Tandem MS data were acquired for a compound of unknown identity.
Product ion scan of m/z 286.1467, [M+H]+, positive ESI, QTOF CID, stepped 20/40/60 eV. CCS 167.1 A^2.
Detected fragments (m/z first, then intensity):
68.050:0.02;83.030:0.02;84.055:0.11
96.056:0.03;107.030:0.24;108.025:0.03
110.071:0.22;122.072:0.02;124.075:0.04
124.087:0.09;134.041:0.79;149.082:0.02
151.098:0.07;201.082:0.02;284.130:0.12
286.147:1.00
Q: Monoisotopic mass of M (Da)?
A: 285.1390
Q: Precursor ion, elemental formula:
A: C15H17FN5+
Q: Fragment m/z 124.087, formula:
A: C6H10N3+
Q: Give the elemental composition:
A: C15H16FN5
Q: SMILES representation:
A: Cc1nc(C2CCN(Cc3cc(C#N)ccc3F)C2)n[nH]1
